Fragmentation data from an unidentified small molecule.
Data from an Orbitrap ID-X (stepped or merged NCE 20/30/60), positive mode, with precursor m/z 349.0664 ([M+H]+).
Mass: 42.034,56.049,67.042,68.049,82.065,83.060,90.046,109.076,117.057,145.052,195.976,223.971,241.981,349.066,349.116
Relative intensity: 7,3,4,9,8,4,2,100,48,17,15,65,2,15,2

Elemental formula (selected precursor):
C15H18BrN4O+
Give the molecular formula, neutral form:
C15H17BrN4O
IHD?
9
Top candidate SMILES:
O=C(NCCc1cnn(C)c1)c1cc(Br)cnc1C1CC1
